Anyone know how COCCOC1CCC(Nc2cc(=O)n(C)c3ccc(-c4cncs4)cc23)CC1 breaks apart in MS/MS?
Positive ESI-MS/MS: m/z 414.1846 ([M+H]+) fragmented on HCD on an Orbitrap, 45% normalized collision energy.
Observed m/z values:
m/z;relative abundance [%];ion
258.070;100;C13H12N3OS+
81.070;53;C6H9+
59.049;22;C3H7O+
338.133;17;C19H20N3OS+
79.054;7;C6H7+
270.070;5;C14H12N3OS+
296.086;4;C16H14N3OS+
77.059;2;C3H9O2+
